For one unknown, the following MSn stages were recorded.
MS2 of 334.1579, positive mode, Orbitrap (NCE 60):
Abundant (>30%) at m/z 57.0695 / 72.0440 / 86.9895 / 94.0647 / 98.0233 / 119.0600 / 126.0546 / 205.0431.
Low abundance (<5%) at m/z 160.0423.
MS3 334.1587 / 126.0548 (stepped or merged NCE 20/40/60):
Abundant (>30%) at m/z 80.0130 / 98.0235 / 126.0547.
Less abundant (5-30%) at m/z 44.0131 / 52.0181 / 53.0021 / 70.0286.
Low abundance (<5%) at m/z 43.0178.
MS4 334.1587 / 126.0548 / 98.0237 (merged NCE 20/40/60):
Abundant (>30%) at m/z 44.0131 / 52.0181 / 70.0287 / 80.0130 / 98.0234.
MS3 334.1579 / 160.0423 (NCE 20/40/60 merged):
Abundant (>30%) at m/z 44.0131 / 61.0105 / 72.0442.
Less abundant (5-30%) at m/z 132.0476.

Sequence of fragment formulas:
C17H24N3O2S+, minus C11H16N2S gives C6H8NO2+, minus C2H4 gives C4H4NO2+
C17H24N3O2S+, minus C11H14N2 gives C6H10NO2S+
{"adduct": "[M+H]+", "formula": "C17H23N3O2S", "smiles": "CCCCN1C(=O)C(CC(=O)NCC)SC1=Nc1ccccc1"}
